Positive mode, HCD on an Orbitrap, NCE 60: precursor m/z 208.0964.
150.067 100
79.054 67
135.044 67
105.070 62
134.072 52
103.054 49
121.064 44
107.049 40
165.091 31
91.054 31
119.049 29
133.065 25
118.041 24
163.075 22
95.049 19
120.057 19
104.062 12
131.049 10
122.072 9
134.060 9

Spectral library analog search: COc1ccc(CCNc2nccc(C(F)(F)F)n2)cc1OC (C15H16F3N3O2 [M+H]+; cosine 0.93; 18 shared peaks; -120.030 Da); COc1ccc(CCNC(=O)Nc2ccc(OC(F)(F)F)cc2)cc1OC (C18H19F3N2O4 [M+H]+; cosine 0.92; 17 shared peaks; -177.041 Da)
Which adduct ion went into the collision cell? [M+H]+
Molecule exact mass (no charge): 207.0895
What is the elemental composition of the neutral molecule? C11H13NO3
Which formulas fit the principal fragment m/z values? 150.067 C9H10O2+; 135.044 C8H7O2+; 134.072 C9H10O+; 105.070 C8H9+; 79.054 C6H7+
Are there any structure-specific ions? 135.044 = methylenedioxybenzyl or methoxybenzoyl; 121.064 = methoxybenzyl; 107.049 = hydroxybenzyl; 91.054 = benzyl/tropylium
To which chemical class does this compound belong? Organoheterocyclic compounds / Isoquinolines and derivatives
Origin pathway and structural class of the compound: Alkaloids > Pseudoalkaloids > Isoindole alkaloids
Name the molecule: Corydaldine
Compound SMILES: COc1cc2c(cc1OC)C(=O)NCC2
What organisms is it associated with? Aristolochia littoralis, Aristolochia elegans
